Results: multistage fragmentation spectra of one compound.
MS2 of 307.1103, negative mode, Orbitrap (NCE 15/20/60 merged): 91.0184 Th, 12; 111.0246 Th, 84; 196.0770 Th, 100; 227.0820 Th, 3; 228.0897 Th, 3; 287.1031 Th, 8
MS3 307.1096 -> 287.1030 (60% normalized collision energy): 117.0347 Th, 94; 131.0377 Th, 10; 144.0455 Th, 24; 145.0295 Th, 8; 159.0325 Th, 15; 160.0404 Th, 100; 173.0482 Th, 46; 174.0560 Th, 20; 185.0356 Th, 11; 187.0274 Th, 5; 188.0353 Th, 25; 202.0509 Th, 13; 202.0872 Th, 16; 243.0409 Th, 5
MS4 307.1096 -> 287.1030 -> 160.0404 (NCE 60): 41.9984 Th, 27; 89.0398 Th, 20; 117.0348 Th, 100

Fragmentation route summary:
C15H16FN2O4- -(FH)-> C15H15N2O4- -(C6H9NO2)-> C9H6NO2-
Question: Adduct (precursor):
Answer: [M-H]-
Question: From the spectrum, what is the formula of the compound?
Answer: C15H17FN2O4
Question: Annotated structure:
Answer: CCCN(C(=O)c1c(O)cccc1F)C1CC(=O)N(C)C1=O
